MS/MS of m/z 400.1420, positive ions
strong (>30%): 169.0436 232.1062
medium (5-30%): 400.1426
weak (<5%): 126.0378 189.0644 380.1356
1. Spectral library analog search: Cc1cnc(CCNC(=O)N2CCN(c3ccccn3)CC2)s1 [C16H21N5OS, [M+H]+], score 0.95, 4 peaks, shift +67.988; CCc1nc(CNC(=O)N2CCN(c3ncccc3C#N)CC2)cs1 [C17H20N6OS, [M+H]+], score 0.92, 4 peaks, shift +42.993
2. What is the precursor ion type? [M+H]+
3. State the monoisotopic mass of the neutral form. 399.1341
4. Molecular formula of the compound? C17H20F3N5OS
5. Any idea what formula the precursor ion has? C17H21F3N5OS+
6. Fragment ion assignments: 232.1062 C10H13F3N3+, 169.0436 C7H9N2OS+
7. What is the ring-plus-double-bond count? 9
8. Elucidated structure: FC(F)(F)c1ccc(N2CCN(C(=O)NCCc3ncc(C)s3)CC2)nc1
9. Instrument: Bruker timsTOF Pro 2
10. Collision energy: 20 eV
11. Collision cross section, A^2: 189.8
